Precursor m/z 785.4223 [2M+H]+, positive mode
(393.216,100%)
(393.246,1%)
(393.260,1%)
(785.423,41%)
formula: C20H24N8O
fragments: 393.216 C20H25N8O+
instrument: Bruker timsTOF Pro 2
collision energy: 20 eV
ccs: 262.5
